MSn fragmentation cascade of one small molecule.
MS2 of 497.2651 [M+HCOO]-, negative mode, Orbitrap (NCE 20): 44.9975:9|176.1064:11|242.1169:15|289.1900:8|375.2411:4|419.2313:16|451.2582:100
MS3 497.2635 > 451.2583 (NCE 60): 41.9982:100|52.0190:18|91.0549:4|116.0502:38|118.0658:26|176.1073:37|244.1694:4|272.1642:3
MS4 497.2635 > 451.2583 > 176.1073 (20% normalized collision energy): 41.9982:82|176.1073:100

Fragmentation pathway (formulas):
C28H37N2O6- -(CH2O2)-> C27H35N2O4- -(C16H21NO3)-> C11H14NO-
Proposed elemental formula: C27H36N2O4. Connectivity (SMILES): COC(=O)C(Cc1ccccc1)NC(=O)C(CC(C)C)NC(=O)c1ccc(C(C)(C)C)cc1.
